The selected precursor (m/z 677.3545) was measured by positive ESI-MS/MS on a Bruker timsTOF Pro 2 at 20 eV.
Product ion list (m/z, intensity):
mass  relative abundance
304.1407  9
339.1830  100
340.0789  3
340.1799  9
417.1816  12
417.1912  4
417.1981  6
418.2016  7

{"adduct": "[2M+H]+", "formula": "C19H22N4O2", "precursor_ion": "C38H45N8O4+"}
